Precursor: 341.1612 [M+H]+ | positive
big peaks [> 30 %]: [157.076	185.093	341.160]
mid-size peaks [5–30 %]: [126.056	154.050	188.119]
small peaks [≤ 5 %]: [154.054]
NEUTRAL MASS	340.1535
FORMULA	C18H20N4O3
RDBE	11
SMILES	CC(C(=O)N(C)Cc1cc(-c2ccccc2)[nH]n1)N1C(=O)CCC1=O
NAME	2-(2,5-dioxopyrrolidin-1-yl)-N-methyl-N-[(5-phenyl-1H-pyrazol-3-yl)methyl]propanamide
INSTRUMENT	Bruker timsTOF Pro 2
COLLISION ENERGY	20 eV
CCS	182.5
